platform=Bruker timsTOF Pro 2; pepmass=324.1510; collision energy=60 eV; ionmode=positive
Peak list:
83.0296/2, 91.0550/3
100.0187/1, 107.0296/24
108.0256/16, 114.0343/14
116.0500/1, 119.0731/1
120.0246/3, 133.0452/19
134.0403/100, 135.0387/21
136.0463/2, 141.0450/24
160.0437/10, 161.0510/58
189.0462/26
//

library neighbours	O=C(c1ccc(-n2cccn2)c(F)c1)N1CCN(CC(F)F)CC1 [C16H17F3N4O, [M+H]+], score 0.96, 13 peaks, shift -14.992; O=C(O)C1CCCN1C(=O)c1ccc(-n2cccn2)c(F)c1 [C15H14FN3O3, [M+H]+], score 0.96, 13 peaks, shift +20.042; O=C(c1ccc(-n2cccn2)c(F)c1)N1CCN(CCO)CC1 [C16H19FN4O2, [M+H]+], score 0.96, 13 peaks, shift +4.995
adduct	[M+H]+
neutral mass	323.1434
formula	C19H18FN3O
precursor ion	C19H19FN3O+
smiles	CCc1cccc(C)c1NC(=O)c1ccc(-n2cccn2)c(F)c1
